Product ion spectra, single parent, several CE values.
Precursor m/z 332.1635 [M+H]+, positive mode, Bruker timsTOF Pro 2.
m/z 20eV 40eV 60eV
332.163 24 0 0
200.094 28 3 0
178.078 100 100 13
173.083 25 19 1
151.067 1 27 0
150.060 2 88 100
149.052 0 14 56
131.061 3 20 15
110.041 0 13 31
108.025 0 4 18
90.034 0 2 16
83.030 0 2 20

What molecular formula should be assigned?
C15H18FN7O
Resolved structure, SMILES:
Fc1ccc(NCc2noc(C(C)(C)C)n2)cc1-n1nnnc1C
